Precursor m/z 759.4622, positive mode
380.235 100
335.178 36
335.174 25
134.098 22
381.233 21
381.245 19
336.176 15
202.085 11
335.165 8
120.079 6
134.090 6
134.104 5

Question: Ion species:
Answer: [2M+H]+
Question: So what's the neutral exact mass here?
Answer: 379.2260
Question: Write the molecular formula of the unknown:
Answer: C23H29N3O2
Question: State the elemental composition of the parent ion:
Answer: C46H59N6O4+
Question: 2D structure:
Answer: Cc1cccc(N2CC(C(=O)NCC(c3ccccc3)N(C)C)CC2=O)c1C
Question: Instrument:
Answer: Bruker timsTOF Pro 2
Question: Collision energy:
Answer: 20/40/60 eV combined
Question: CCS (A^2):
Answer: 272.7
